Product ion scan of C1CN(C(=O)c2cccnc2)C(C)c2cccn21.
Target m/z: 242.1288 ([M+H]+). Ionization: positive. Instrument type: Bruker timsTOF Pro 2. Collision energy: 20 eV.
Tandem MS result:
149.0716 100 (C8H9N2O+) | 135.0922 61 (C8H11N2+) | 242.1300 37 (C14H16N3O+) | 94.0657 22 (C6H8N+) | 106.0293 18 (C6H4NO+) | 108.0451 7 (C6H6NO+) | 225.1025 7 (C14H13N2O+) | 199.0877 5 (C12H11N2O+) | 121.0764 2 (C7H9N2+)
CCS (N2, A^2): 160.5
